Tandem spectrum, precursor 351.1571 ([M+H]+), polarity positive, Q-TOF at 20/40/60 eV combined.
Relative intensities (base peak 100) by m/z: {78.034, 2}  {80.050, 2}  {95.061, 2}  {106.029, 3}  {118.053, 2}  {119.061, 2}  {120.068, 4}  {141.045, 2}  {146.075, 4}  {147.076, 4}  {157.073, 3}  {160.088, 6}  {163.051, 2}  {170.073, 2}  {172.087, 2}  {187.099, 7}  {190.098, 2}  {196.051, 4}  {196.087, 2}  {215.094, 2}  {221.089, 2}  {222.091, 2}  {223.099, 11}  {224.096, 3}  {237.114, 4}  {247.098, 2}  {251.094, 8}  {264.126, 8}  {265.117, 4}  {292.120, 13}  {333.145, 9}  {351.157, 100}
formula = C18H18N6O2
groups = amide; pyridine; pyrazole
smiles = CNC(=O)c1ccc(C(=O)Nc2ccc(-n3nc(C)cc3C)nc2)cn1
